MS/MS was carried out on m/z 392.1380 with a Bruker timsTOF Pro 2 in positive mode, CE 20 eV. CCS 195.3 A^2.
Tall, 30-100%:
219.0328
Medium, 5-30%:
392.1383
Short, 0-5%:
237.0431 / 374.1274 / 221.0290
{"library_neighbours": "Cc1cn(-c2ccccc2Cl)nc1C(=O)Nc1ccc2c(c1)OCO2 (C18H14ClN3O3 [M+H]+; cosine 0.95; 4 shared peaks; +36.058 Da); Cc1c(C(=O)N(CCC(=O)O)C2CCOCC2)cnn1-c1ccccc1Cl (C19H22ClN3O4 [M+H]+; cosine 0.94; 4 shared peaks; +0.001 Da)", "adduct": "[M+H]+", "neutral_mass": "391.1299", "formula": "C19H22ClN3O4", "precursor_ion": "C19H23ClN3O4+", "rdbe": "10", "groups": "carboxylic acid; amide; benzene ring; pyrazole; aryl chloride", "smiles": "Cc1nn(-c2ccc(Cl)cc2)cc1C(=O)N(CCC(=O)O)C1CCOCC1", "name": "3-{1-[1-(4-chlorophenyl)-3-methyl-1H-pyrazol-4-yl]-N-(oxan-4-yl)formamido}propanoic acid"}
